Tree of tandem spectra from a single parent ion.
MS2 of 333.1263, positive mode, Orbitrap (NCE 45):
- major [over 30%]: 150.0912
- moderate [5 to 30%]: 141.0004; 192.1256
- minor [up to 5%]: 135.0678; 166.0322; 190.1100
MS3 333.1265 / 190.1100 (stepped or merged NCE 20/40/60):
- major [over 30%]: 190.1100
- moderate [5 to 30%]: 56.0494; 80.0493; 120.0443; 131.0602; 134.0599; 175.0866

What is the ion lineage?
C17H21N2O3S+, minus C6H7O2S gives C11H14N2O+
- What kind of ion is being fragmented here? [M+H]+
- Elemental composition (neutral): C17H20N2O3S
- Connectivity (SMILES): COc1ccccc1N1CCN(Cc2ccsc2C(=O)O)CC1
